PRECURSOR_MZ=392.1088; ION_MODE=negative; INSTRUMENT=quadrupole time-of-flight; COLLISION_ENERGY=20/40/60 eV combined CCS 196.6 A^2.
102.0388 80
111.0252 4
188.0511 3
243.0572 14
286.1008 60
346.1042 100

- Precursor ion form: [M+HCOO]-
- So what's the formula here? C17H18FN3O2S
- Formula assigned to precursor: C18H19FN3O4S-
- Which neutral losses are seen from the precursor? CH2O2 (formic acid from the adduct) to 346.1042
- Identify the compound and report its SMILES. O=C(NCc1ccc(Oc2ccc(F)cc2)nc1)N1CCSCC1
